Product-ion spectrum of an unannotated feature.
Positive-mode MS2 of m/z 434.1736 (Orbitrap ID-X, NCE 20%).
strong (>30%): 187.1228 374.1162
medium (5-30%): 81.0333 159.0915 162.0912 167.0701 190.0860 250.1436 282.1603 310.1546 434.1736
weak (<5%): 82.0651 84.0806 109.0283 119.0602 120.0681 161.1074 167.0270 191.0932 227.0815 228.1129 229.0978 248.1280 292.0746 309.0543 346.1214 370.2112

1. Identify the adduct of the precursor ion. [M+H]+
2. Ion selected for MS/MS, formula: C21H28N3O5S+
3. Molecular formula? C21H27N3O5S
4. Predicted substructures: amide; aniline nitrogen; sulfonamide; benzene ring; piperidine; furan
5. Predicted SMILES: CC(C)OCc1ccc(C(=O)N2CCC(N3c4ccccc4N(C)S3(=O)=O)CC2)o1
